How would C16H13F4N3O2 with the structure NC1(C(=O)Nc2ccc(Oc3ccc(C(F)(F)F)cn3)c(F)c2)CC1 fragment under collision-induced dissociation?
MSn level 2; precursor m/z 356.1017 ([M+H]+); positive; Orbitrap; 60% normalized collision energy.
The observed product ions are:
56.0492 : 100 C3H6N+ / 83.0288 : 3 C5H4F+ / 84.0440 : 8 C4H6NO+ / 110.0397 : 9 C6H5FN+ / 111.0475 : 49 C6H6FN+ / 148.0554 : 3 C9H7FN+ / 164.0315 : 2 C6H5F3NO+ / 253.0581 : 4 C12H8F3N2O+ / 273.0644 : 3 C12H9F4N2O+
